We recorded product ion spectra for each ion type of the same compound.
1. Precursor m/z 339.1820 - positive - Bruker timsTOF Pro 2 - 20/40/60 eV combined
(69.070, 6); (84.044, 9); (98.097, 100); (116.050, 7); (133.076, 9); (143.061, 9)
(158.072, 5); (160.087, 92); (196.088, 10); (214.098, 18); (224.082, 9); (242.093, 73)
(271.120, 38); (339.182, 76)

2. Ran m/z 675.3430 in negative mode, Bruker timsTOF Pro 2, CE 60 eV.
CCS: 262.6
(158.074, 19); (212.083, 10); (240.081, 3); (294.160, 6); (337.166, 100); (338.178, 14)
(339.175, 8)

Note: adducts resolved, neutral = 338.1747 from 339.1820 as [M+H]+, 338.1751 from 675.3430 as [2M-H]-.
{"formula": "C19H22N4O2", "fragments": "from the [M+H]+ precursor, 271.120 C14H15N4O2+; 242.093 C13H12N3O2+; 214.098 C12H12N3O+; 160.087 C9H10N3+; 98.097 C6H12N+", "name": "1-cyclopentyl-5-oxo-N-[3-(1H-pyrazol-5-yl)phenyl]pyrrolidine-3-carboxamide", "smiles": "O=C(Nc1cccc(-c2ccn[nH]2)c1)C1CC(=O)N(C2CCCC2)C1"}
